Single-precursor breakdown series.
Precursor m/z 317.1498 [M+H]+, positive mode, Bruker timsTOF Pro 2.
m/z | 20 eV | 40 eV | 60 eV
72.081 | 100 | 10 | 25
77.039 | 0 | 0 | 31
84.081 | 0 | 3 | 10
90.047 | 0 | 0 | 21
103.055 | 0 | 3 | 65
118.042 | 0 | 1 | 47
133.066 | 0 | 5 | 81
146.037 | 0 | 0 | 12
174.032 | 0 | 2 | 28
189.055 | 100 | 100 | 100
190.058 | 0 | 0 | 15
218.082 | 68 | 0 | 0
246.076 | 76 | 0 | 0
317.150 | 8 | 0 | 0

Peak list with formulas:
246.076 C13H12NO4+; 218.082 C12H12NO3+; 189.055 C11H9O3+; 146.037 C9H6O2+; 133.066 C9H9O+; 118.042 C8H6O+; 103.055 C8H7+; 77.039 C6H5+
Proposed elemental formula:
C17H20N2O4
Candidate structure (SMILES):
COc1cccc2c(C)c(C(=O)NCC(=O)N3CCCC3)oc12
Chemical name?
7-methoxy-3-methyl-N-[2-oxo-2-(pyrrolidin-1-yl)ethyl]-1-benzofuran-2-carboxamide
